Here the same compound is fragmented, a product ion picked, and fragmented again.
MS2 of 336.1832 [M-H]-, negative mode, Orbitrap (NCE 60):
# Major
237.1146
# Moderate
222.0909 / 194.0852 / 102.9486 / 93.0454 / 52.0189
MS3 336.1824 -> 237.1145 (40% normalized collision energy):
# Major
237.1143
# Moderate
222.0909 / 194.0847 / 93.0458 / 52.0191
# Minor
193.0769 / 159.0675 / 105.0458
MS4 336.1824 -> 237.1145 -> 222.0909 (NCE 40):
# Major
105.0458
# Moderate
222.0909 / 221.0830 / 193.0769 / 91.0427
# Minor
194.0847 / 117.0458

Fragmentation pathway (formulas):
C19H22N5O- -(C5H9NO)-> C14H13N4- -(CH3)-> C13H10N4-
- Which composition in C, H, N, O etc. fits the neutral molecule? C19H23N5O
- Name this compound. N-BUTYL-2-{5,7-DIMETHYL-2-PHENYL-[1,2,4]TRIAZOLO[1,5-A]PYRIMIDIN-6-YL}ACETAMIDE
- Enter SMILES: c12nc(-c3ccccc3)nn1c(C)c(CC(=O)NCCCC)c(C)n2
